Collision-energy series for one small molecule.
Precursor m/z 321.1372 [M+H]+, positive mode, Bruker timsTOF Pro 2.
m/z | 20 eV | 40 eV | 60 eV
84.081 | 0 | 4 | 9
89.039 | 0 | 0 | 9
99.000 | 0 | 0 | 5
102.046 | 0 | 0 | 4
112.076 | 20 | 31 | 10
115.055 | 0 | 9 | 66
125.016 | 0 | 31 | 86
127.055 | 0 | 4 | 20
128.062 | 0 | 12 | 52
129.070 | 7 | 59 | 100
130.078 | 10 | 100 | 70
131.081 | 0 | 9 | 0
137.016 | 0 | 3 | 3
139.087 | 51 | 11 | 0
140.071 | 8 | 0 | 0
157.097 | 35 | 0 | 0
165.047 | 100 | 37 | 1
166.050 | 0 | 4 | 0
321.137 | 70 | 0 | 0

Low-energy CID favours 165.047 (C10H10Cl+), whereas high-energy CID favours 129.070 (C10H9+).
Formula: C17H21ClN2O2
Smiles: CN1CCC(C)(C(=O)NC2CC(c3cccc(Cl)c3)C2)C1=O
